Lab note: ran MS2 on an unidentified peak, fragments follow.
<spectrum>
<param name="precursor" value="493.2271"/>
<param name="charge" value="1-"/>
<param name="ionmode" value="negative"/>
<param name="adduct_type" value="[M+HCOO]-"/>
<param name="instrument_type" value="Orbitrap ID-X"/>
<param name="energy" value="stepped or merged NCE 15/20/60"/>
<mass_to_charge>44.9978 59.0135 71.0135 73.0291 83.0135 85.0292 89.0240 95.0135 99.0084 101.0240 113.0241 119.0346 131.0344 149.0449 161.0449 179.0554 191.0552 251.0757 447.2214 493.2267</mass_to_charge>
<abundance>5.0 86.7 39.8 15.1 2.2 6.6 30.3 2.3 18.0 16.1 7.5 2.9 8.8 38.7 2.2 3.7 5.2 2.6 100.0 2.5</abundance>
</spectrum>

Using [M+HCOO]-, the arithmetic 493.2271 - 44.9982 gives 448.2289 Da for M.
Within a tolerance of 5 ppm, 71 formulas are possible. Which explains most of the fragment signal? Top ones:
C22H37FO6S -1.3 ppm, 100%
C18H28N10O4 -1.3 ppm, 100%
C21H36O10 -4.4 ppm, 100%
Fragment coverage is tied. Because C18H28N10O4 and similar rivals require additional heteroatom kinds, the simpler C21H36O10 is chosen (-4.4 ppm; RDBE 4).
Fragments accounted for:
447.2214 C21H35O10-, loss of formic acid from the adduct (CH2O2)
149.0449 C5H9O5-, loss of C17H28O7
89.0240 C3H5O3-, loss of C19H32O9
71.0135 C3H3O2-, loss of C19H34O10
59.0135 C2H3O2-, loss of C20H34O10; acetate or sugar cross-ring ion
Matched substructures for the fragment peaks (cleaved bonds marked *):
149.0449 *OC1OCC(O)(CO)C1O
71.0135 *CC(*)(O)CO
Class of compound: Terpene glycosides
Match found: C21H36O10 / C1(O)C(COC2OCC(O)(CO)C2O)OC(OCC=C(C)CCC=C(C)C)C(O)C1O
